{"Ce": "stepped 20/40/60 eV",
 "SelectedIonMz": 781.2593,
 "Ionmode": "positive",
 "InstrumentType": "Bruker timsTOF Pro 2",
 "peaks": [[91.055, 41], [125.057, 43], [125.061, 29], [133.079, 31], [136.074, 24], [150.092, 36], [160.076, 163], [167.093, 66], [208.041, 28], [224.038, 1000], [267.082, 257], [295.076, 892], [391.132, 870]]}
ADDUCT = [2M+H]+
FORMULA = C19H22N2O5S
FRAGMENTS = 224.038 C10H10NO3S+; 160.076 C10H10NO+; 150.092 C9H12NO+; 91.055 C7H7+
NAME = 7-{[3-(5-methylfuran-2-yl)morpholin-4-yl]sulfonyl}-2,3,4,5-tetrahydro-1H-1-benzazepin-2-one
SMILES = Cc1ccc(C2COCCN2S(=O)(=O)c2ccc3c(c2)CCCC(=O)N3)o1
